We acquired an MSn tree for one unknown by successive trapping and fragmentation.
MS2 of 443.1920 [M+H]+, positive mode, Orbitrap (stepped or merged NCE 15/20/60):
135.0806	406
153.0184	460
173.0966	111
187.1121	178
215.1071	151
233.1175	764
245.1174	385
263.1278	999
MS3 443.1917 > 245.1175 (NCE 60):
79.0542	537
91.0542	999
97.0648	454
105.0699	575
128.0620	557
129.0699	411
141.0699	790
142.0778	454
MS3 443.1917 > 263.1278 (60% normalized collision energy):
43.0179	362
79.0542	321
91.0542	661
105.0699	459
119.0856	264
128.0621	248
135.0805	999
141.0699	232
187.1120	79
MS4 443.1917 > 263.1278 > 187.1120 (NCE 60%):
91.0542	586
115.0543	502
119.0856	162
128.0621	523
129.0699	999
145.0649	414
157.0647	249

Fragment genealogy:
C21H31O10+ -(C6H14O7)-> C15H17O3+
C21H31O10+ -(C6H12O6)-> C15H19O4+ -(C2H4O3)-> C13H15O+
Which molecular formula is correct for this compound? C21H30O10
How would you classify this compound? Lipids and lipid-like molecules > Prenol lipids > Sesquiterpenoids
Inferred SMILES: CC(C=CC1(O)C(C)=CC(=O)CC1(C)COC1OC(CO)C(O)C(O)C1O)=CC(=O)O
What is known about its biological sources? Persea americana
